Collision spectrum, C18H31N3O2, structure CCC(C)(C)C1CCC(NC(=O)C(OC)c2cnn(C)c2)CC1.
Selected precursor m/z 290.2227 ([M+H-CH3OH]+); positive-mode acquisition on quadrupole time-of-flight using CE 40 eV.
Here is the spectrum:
168.1756:100 110.0722:56 95.0612:44 95.0861:32 81.0708:18 83.0611:16 109.1018:9 71.0862:5 83.0863:4 97.1018:4 262.2286:4 93.0702:3 151.1483:3 79.0543:2
Ion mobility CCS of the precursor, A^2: 182.8
